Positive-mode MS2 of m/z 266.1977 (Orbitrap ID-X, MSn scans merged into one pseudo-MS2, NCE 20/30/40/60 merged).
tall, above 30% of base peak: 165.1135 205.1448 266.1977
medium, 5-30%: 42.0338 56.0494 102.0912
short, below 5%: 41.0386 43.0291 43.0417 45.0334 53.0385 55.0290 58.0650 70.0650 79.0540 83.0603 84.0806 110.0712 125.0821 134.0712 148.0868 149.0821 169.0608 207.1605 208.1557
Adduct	[M+H]+
Neutral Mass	265.1903
Precursor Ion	C13H24N5O+
Fragments	205.1448 C11H17N4+, 165.1135 C8H13N4+, 102.0912 C5H12NO+, 84.0806 C5H10N+, 70.0650 C4H8N+, 56.0494 C3H6N+, 42.0338 C2H4N+
Formula	C13H23N5O
Rdbe	5
Groups	alcohol, tertiary amine, piperazine
Smiles	CC1CN(c2nnc(C)c(C)n2)CC(C)N1CCO
